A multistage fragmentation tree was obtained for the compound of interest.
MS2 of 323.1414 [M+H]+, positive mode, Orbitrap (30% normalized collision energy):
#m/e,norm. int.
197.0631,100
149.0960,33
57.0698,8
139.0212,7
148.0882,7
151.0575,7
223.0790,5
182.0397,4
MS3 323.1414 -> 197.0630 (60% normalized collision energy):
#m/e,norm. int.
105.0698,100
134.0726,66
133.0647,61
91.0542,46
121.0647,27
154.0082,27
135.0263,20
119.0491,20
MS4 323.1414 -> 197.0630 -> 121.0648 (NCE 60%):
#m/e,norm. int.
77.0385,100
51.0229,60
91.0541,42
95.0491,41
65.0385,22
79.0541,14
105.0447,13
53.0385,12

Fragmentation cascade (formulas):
C16H23N2O3S+ -(C6H10N2O)-> C10H13O2S+ -(C2H4OS)-> C8H9O+
1. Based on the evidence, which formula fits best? C16H22N2O3S
2. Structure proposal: CCOc1ccc(C(C)(C)C)cc1S(=O)(=O)n1ccc(C)n1
3. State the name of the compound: 1-(5-tert-butyl-2-ethoxyphenyl)sulfonyl-3-methylpyrazole
